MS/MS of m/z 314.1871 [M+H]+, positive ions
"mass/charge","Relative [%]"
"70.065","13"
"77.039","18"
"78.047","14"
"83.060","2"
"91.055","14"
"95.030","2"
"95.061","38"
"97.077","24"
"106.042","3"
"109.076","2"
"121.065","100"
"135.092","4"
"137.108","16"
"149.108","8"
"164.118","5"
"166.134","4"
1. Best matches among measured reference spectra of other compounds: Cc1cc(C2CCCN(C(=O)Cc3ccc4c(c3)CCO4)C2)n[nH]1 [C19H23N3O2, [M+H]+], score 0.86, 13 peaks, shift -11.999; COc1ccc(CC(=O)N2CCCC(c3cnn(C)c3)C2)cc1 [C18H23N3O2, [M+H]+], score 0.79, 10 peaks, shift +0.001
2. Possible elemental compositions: C10H25ClFN7O (+1.6 ppm), C18H23N3O2 (+2.5 ppm), C13H29FNO4P (-6.4 ppm); 25 CHNOPSFCl formulas within 10 ppm
3. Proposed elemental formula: C18H23N3O2
4. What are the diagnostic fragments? 121.065 = methoxybenzyl; 91.055 = benzyl/tropylium; 77.039 = phenyl
5. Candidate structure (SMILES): COc1ccc(CC(=O)N2CCCC(c3cc(C)[nH]n3)C2)cc1
6. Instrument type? Bruker timsTOF Pro 2
7. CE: 60 eV
8. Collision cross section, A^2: 170.1
